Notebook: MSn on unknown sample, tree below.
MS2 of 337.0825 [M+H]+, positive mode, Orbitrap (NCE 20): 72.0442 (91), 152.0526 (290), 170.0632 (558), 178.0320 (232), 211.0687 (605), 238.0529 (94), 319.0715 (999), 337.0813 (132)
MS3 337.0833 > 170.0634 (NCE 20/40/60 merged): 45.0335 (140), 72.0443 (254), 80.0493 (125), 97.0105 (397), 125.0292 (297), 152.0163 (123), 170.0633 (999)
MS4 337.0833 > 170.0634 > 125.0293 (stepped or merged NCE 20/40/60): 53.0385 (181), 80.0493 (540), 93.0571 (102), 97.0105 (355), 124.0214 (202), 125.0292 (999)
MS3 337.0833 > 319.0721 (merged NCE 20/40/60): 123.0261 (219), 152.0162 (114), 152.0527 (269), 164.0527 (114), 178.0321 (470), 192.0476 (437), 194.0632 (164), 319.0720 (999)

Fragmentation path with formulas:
C13H16F3N2O3S+ -(C5H4F3NO2)-> C8H12NOS+ -(C2H5O)-> C6H7NS+
C13H16F3N2O3S+ -(H2O)-> C13H14F3N2O2S+
1. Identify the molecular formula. C13H15F3N2O3S
2. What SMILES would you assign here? O=C(CC(=O)NCC(F)(F)F)N1CCOC(c2cccs2)C1
